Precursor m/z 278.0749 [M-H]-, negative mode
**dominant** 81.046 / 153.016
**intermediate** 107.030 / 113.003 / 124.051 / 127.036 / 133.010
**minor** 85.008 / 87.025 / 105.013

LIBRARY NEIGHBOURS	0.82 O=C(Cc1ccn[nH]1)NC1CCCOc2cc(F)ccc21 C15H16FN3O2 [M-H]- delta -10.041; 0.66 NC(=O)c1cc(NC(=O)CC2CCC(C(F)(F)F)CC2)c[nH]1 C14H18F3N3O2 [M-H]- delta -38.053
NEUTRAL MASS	279.0819
FORMULA	C13H11F2N3O2
FRAGMENTS	153.016 C8H3F2O-, 127.036 C7H5F2-, 124.051 C5H6N3O-, 107.030 C7H4F-, 81.046 C4H5N2-
GROUPS	amide; benzene ring; pyrimidine; aryl fluoride
SMILES	Cc1cc(NC(=O)Cc2ccc(F)c(F)c2)nc(=O)[nH]1
INSTRUMENT	Bruker timsTOF Pro 2
COLLISION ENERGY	60 eV
CCS	163.6
